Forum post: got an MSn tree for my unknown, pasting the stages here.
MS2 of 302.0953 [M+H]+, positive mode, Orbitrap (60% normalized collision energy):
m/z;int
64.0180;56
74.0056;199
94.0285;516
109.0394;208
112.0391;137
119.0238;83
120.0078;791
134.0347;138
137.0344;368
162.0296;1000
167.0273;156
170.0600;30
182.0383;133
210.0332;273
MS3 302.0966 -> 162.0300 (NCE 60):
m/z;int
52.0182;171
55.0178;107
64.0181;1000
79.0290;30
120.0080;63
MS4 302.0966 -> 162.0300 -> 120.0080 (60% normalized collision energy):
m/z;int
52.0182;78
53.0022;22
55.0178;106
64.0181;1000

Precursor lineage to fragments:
C15H16N3O2S+ -(C8H12S)-> C7H4N3O2+ -(CH2N2)-> C6H2NO2+
Formula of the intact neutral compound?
C15H15N3O2S
Report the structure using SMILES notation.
CSc1nc(=O)c2c([nH]1)NC(=O)CC2c1ccc(C)cc1
Library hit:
5-(4-methylphenyl)-2-(methylsulfanyl)-3H,4H,5H,6H,7H,8H-pyrido[2,3-d]pyrimidine-4,7-dione
